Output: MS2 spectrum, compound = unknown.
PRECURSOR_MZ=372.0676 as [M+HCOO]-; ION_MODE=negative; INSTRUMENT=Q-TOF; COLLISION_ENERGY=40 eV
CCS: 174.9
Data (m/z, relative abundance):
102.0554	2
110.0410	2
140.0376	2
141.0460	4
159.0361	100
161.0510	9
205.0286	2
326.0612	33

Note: [M+HCOO]- assumed; M = 372.0676 - 44.9982 = 327.0694 Da.
10 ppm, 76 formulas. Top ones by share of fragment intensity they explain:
C13H11F6NO2 0.0 ppm, 100%
C11H8F3N7O2 +0.7 ppm, 100%
C13H14FN3O4S +1.5 ppm, 100%
C16H11ClFN5 +2.1 ppm, 100%
C13H14FN3O4S and C13H11F6NO2 explain the fragments about equally well. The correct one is C13H14FN3O4S (+1.5 ppm, RDBE 8).
Here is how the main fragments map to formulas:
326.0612 C13H13FN3O4S-, loss of formic acid from the adduct (CH2O2)
161.0510 C9H6FN2-, loss of C5H9NO6S
159.0361 C9H4FN2-, loss of C5H11NO6S
141.0460 C9H5N2-, loss of C5H10FNO6S
Portions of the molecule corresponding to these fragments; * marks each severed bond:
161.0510 *c1cnn(-c2ccccc2F)c1
159.0361 *c1cnn(-c2ccccc2F)c1
141.0460 *c1cnn(-c2ccccc2*)c1
Assigned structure O=S(=O)(c1cnn(-c2ccccc2F)c1)N1CC(O)C(O)C1; molecular formula C13H14FN3O4S.
